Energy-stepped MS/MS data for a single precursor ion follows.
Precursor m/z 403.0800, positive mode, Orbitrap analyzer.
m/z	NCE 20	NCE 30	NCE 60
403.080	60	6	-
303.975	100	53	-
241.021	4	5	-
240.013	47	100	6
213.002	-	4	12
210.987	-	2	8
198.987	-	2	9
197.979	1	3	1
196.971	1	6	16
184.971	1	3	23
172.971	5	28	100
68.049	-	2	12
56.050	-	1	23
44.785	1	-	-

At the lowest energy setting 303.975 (C9H11BrN3O2S+) is the base peak; at the highest, 172.971 (C5H6BrN2+) is.
PRECURSOR_TYPE: [M+H]+
Can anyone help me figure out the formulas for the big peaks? 303.975 C9H11BrN3O2S+, 240.013 C9H11BrN3+, 213.002 C8H10BrN2+, 196.971 C7H6BrN2+, 184.971 C6H6BrN2+, 172.971 C5H6BrN2+, 68.049 C4H6N+, 56.050 C3H6N+
Write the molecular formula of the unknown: C15H23BrN4O2S
Annotated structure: CC1CCN(S(=O)(=O)N2CCN(c3ccc(Br)cn3)CC2)CC1
